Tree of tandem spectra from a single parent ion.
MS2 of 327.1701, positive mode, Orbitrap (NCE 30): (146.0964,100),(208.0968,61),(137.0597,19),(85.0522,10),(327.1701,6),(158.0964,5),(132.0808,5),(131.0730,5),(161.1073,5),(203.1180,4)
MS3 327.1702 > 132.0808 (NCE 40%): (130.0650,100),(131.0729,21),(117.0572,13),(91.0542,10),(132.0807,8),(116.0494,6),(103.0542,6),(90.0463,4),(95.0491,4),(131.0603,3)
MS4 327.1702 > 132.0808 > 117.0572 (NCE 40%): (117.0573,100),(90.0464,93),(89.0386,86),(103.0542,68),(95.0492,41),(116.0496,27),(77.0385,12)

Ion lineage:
C19H23N2O3+ -(C10H13NO3)-> C9H10N+ -(CH3)-> C8H7N+
{"adduct": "[M+H]+", "formula": "C19H22N2O3", "smiles": "C(Oc1cccc(OC)c1)C(=O)N1CCN(C)c2ccccc2C1"}
